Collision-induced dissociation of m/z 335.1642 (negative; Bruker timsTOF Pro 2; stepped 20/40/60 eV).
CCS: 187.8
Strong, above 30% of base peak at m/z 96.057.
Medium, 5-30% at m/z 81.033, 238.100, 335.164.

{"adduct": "[M-H]-", "candidate_formulas": "C15H21FN6O2 (+1.4 ppm), C9H23F3N6O4 (-5.4 ppm), C16H26F2O5 (-10.0 ppm); 39 CHNOPSFCl formulas within 10 ppm", "formula": "C15H21FN6O2", "smiles": "Cc1cc(CN2CC(F)CC2CNC(=O)Nc2ccnn2C)on1"}
